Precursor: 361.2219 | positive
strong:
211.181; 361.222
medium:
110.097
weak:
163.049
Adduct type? [M+H]+. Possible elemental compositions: C17H27F3N4O (+2.6 ppm), C11H29FN6O6 (+3.8 ppm), C15H32N6S2 (+4.5 ppm), C16H29FN4O4 (-7.4 ppm); 31 CHNOPSFCl formulas within 10 ppm. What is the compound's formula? C17H27F3N4O. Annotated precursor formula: C17H28F3N4O+. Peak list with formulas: 211.181 C12H23N2O+, 110.097 C7H12N+. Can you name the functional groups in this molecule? amide; tertiary amine; piperidine; imidazole; trifluoromethyl. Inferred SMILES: CC(C)(C)C(=O)NCC1CCCN(Cc2nccn2CC(F)(F)F)C1. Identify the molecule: 2,2-dimethyl-N-[(1-{[1-(2,2,2-trifluoroethyl)-1H-imidazol-2-yl]methyl}piperidin-3-yl)methyl]propanamide. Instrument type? Bruker timsTOF Pro 2. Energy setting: stepped 20/40/60 eV. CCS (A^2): 180.4.
